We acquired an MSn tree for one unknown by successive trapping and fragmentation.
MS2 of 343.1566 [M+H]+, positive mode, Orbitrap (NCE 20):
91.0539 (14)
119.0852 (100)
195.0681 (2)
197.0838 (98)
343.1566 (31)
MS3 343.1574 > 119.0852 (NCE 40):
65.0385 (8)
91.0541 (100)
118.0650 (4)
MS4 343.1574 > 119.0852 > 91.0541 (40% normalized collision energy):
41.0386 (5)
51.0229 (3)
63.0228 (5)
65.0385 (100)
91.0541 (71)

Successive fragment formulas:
C20H24ClN2O+ -(C11H13ClN2O)-> C9H11+ -(C2H4)-> C7H7+
Candidate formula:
C20H23ClN2O
Any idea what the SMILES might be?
CCC(C(=O)N1CCN(c2cccc(Cl)c2)CC1)c1ccccc1
